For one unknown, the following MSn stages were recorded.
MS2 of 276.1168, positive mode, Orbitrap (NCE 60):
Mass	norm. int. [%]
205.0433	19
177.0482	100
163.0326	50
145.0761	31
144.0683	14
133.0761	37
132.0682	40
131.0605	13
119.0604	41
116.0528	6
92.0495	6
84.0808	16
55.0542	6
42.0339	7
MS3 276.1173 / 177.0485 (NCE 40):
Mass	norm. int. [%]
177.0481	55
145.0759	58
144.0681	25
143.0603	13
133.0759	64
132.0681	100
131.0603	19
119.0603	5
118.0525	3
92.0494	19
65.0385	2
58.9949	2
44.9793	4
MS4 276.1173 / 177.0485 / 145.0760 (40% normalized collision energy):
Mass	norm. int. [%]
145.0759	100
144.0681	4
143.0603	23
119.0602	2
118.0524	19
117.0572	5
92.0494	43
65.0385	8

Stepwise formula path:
C14H18N3OS+, minus C5H9NO gives C9H9N2S+, minus S gives C9H9N2+
adduct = [M+H]+
formula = C14H17N3OS
smiles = CC1CN(C(=O)CSc2nc3ccccc3n2C)C1
